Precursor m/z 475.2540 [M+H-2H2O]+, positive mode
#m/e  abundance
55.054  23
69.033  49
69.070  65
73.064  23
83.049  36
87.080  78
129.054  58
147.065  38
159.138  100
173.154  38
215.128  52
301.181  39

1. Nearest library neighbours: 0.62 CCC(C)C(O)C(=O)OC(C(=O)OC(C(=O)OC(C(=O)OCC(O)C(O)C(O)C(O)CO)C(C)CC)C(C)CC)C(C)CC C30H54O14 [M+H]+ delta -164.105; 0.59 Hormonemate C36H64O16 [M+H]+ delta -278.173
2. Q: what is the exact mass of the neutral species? 510.2676
3. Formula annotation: C23H42O12
4. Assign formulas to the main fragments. 215.128 C11H19O4+; 159.138 C9H19O2+; 129.054 C6H9O3+; 87.080 C5H11O+; 69.070 C5H9+
5. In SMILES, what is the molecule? CCC(C)C(O)C(=O)OC(C(=O)OC(C(=O)OCC(O)C(O)C(O)C(O)CO)C(C)CC)C(C)C
6. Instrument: Orbitrap ID-X, MSn scans merged into one pseudo-MS2
7. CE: stepped or merged NCE 20/30/40/60
